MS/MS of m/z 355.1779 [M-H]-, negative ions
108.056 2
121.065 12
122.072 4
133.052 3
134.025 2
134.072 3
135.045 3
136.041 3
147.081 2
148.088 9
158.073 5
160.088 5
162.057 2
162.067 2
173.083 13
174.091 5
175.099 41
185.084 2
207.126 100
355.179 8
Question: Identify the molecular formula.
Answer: C19H24N4O3
Question: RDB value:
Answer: 10
Question: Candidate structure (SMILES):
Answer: COC1CC(c2nc(C3CC3)n[nH]2)N(Cc2cccc3c2OCCO3)C1
Question: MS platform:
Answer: Bruker timsTOF Pro 2
Question: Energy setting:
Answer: 40 eV
Question: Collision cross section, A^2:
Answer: 186.0
